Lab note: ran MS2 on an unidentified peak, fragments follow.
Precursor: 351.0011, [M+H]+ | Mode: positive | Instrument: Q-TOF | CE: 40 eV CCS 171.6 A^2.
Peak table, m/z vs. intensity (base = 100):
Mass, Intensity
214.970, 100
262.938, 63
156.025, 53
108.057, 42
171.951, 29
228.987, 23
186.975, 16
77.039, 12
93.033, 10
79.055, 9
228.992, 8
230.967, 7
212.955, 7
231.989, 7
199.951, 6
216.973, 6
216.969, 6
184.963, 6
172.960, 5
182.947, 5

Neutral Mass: 349.9936
Precursor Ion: C11H16BrN2O4S+
Fragments: 262.938 C8H8BrO3S+; 214.970 C8H8BrO2+; 212.955 C8H6BrO2+; 186.975 C7H8BrO+; 171.951 C6H5BrO+; 156.025 C7H8O2S+; 108.057 C7H8O+; 77.039 C6H5+
Diagnostic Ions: 77.039 = phenyl
Formula: C11H15BrN2O4S
Rdbe: 5
Groups: methoxy; secondary amine; sulfonamide; benzene ring; aryl bromide
Smiles: COc1cc(Br)c(S(=O)(=O)NC2CNC2)cc1OC
Name: N-(azetidin-3-yl)-2-bromo-4,5-dimethoxybenzene-1-sulfonamide
